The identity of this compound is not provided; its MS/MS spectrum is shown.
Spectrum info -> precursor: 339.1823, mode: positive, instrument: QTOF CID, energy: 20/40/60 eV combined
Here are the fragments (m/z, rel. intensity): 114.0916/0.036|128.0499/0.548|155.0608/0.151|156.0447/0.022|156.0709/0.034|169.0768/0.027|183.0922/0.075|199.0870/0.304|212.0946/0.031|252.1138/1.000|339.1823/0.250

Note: [M+H]+ assumed; M = 339.1823 - 1.0073 = 338.1750 Da.
Formula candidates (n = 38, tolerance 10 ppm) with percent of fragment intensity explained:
C10H24FN8O2P +1.9 ppm, 89%
C19H22N4O2 +2.2 ppm, 98%
C14H23ClN8 +4.7 ppm, 85%
C12H19FN10O +6.8 ppm, 98%
Tied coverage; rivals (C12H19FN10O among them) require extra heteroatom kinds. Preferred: C19H22N4O2, +2.2 ppm, RDBE 11.
Fragment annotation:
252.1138 C15H14N3O+, loss of morpholine (C4H9NO)
212.0946 C13H12N2O+, loss of C6H11N2O
199.0870 C12H11N2O+, loss of C7H12N2O
183.0922 C12H11N2+, loss of C7H12N2O2
155.0608 C10H7N2+, loss of C9H16N2O2
128.0499 C9H6N+, loss of C10H17N3O2
114.0916 C6H12NO+, loss of C13H11N3O
Fragment-to-structure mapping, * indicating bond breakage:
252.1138 *CCN(CCC#N)C(=O)c1nccc2ccccc12
128.0499 *c1nccc2ccccc12
114.0916 *CCN1CCOCC1
Confirmed: N#CCCN(CCN1CCOCC1)C(=O)c1nccc2ccccc12 (C19H22N4O2).
